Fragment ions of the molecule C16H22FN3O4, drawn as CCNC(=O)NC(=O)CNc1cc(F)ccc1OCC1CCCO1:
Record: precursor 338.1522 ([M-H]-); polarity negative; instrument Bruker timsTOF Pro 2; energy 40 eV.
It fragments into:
[111.025]=7 "C6H4FO-", [120.047]=4, [125.028]=40 "C6H4FNO-", [136.021]=24 "C7H3FNO-", [138.036]=100 "C7H5FNO-", [163.053]=4, [164.038]=16, [166.030]=21, [182.049]=32, [183.058]=46 "C8H8FN2O2-", [205.098]=3 "C11H13N2O2-", [267.114]=15
CCS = 180.2
